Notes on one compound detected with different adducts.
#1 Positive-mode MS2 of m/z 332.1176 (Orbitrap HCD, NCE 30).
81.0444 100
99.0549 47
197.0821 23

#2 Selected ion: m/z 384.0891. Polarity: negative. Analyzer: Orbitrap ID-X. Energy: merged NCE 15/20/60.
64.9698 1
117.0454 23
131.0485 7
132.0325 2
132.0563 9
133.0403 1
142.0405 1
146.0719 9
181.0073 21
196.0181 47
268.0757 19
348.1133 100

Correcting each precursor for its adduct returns 349.1209 from 332.1176 as [M+H-H2O]+, 349.1197 from 384.0891 as [M+Cl]-.
1. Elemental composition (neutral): C15H19N5O3S
2. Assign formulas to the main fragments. from the [M+H-H2O]+ precursor, 197.0821 C11H9N4+; 81.0444 C4H5N2+
3. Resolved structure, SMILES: CC(C)(O)CNS(=O)(=O)c1ccc(C#N)cc1NCc1ccn[nH]1
